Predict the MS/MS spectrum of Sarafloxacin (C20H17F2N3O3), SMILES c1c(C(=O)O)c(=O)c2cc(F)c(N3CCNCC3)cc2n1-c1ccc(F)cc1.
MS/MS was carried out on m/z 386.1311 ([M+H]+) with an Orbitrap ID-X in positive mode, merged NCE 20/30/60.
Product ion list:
m/z = 342.142; y = 1000; id = C19H18F2N3O+ / m/z = 299.100; y = 824; id = C17H13F2N2O+ / m/z = 386.132; y = 674; id = C20H18F2N3O3+ / m/z = 198.022; y = 377; id = C11H3FN2O+ / m/z = 279.093; y = 223; id = C17H12FN2O+ / m/z = 285.083; y = 207; id = C16H11F2N2O+ / m/z = 322.135; y = 163; id = C19H17FN3O+ / m/z = 44.049; y = 145; id = C2H6N+ / m/z = 119.036; y = 143
